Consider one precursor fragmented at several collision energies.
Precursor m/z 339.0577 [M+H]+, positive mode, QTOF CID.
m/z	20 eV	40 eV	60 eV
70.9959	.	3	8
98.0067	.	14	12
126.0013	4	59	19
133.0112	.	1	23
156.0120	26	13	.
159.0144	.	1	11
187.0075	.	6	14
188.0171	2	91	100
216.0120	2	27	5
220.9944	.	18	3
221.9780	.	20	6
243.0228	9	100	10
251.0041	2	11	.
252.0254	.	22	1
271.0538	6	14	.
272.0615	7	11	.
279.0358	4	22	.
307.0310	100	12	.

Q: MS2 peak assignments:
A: 307.0310 C14H12ClN2O2S+, 279.0358 C13H12ClN2OS+, 272.0615 C14H12N2O2S+, 271.0538 C14H11N2O2S+, 251.0041 C11H8ClN2OS+, 243.0228 C12H7N2O2S+, 220.9944 C10H6ClN2S+, 156.0120 C6H6NO2S+
Q: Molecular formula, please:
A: C15H15ClN2O3S
Q: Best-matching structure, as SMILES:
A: c1nc(COC)c(C(=O)N2CC(C)Oc3c(Cl)cccc32)s1
